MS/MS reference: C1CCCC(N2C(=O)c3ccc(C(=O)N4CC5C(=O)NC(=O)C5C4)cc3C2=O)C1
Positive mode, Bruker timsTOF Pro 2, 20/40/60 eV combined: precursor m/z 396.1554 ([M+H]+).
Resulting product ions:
[396.157,999] "C21H22N3O5+"
[174.020,947] "C9H4NO3+"
[314.078,636] "C15H12N3O5+"
[103.019,148] "C7H3O+"
[146.025,93] "C8H4NO2+"
[124.040,69] "C6H6NO2+"
[296.067,52] "C15H10N3O4+"
[256.097,36] "C15H14NO3+"
[214.051,23] "C12H8NO3+"
Collision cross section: 205.6
